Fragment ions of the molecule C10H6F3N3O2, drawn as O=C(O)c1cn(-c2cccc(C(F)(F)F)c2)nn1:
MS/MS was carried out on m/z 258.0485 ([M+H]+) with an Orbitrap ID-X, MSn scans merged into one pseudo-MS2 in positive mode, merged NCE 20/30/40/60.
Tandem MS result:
M/Z        Height (%)
68.9968    9
87.0228    9
93.0570    9
107.0290   11
117.0569   7
124.0180   7
134.0399   12
137.0196   9
142.0460   5
145.0258   33
157.0258   19
162.0524   13
164.0305   11
166.0462   41
172.0367   28
173.0319   5
184.0367   82
212.0317   100
230.0422   6
258.0481   37
